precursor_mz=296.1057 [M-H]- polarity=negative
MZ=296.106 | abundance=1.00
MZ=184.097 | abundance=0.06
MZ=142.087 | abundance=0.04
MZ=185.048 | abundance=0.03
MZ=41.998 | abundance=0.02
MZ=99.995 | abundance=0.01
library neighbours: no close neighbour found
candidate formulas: C15H20ClNO3 (-0.7 ppm), C13H16FN3O4 (+1.7 ppm), C16H15F4N (-3.7 ppm), C12H21ClFNO4 (-4.5 ppm); 15 CHNOPSFCl formulas within 5 ppm
formula: C15H20ClNO3
precursor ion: C15H19ClNO3-
fragments: 184.097 C9H14NO3-, 142.087 C7H12NO2-
smiles: O=C(O)CC1CCN(CC(O)c2cccc(Cl)c2)CC1
instrument: Orbitrap ID-X
collision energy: stepped or merged NCE 20/45/60
